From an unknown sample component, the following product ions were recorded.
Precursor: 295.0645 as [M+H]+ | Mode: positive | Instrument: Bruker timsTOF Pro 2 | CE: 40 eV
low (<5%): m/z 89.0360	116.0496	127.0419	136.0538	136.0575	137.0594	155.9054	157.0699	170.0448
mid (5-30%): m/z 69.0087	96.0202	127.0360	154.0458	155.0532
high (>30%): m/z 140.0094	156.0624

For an [M+H]+ ion, the uncharged species has mass 295.0645 - 1.0073 = 294.0572 Da.
10 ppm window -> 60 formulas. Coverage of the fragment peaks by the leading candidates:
C9H9F3N4O4 -1.2 ppm, 99%
C12H8F2N4O3 +2.6 ppm, 99%
C10H13F2N2O4P -3.0 ppm, 99%
C12H11FN4O2S -4.9 ppm, 99%
Fragment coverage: C12H8F2N4O3 equals C9H9F3N4O4. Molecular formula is C12H8F2N4O3 (+2.6 ppm, RDBE 10).
MS2 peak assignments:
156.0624 C8H8F2N+, loss of C4HN3O3
154.0458 C8H6F2N+, loss of C4H3N3O3
140.0094 C4H2N3O3+, loss of C8H7F2N
127.0360 C7H5F2+, loss of C5H4N4O3
Fragment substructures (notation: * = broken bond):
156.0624 *N1CCc2c(F)cc(F)cc21
154.0458 *N1CCc2c(F)cc(F)cc21
140.0094 *C(=O)c1n[nH]cc1[N+](=O)[O-]
127.0360 *Cc1c(*)cc(F)cc1F
Final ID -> O=C(c1n[nH]cc1[N+](=O)[O-])N1CCc2c(F)cc(F)cc21 | C12H8F2N4O3
